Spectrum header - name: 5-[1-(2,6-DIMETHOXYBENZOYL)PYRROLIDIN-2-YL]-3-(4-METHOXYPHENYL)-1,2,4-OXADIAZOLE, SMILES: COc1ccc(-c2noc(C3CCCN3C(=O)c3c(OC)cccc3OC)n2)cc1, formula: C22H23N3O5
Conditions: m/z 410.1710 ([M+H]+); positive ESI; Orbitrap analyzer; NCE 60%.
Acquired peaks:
94.0408 2
95.0484 3 C6H7O+
109.0644 3 C7H9O+
122.0358 15
125.0593 5 C7H9O2+
135.0549 3 C7H7N2O+
137.0592 10 C8H9O2+
155.0697 45
165.0543 100 C9H9O3+
